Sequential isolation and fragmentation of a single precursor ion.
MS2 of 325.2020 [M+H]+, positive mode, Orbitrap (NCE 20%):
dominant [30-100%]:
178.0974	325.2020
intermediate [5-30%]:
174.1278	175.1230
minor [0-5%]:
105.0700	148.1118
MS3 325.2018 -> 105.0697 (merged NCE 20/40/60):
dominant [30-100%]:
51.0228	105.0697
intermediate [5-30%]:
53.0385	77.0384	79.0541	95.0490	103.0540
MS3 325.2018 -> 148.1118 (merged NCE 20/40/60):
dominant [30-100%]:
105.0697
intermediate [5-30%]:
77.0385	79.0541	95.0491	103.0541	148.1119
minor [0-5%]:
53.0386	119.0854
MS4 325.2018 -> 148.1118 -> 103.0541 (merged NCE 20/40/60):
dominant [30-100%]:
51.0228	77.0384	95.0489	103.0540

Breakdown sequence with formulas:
C19H25N4O+ -(C11H16N4O)-> C8H9+
C19H25N4O+ -(C9H11N3O)-> C10H14N+ -(C2H7N)-> C8H7+
What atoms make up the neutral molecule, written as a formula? C19H24N4O. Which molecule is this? 1-cyclopropyl-3-[4-(2-phenylethyl)piperazin-1-yl]-1,2-dihydropyrazin-2-one. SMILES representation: c1cccc(CCN2CCN(c3nccn(C4CC4)c3=O)CC2)c1.
